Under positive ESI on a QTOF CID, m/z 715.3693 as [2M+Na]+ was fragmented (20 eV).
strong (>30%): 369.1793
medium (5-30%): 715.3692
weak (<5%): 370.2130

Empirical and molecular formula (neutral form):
C19H26N2O4
Rings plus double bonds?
8
